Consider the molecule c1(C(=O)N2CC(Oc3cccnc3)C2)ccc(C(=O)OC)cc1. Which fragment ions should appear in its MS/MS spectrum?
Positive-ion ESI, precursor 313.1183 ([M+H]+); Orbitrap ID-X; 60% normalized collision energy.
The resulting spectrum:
> 30 % | 163.0386
5–30 % | 162.0547 135.0438 96.0441 103.0175 153.0543 188.0705
≤ 5 % | 57.0333
